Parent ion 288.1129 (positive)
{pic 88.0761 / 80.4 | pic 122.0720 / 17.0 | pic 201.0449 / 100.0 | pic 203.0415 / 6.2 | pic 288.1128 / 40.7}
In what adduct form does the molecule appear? [M+H]+. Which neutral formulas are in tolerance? C10H17N5O3S (+1.4 ppm), C8H22N3O4PS (-4.3 ppm), C17H18ClNO (-7.2 ppm); 32 CHNOPSFCl formulas within 10 ppm. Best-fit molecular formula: C10H17N5O3S. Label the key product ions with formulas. 201.0449 C6H9N4O2S+, 122.0720 C6H8N3+, 88.0761 C4H10NO+. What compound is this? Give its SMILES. O=S(=O)(NC1CCCn2ncnc21)N1CCOCC1. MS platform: Bruker timsTOF Pro 2. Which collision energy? 20 eV. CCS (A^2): 161.3.
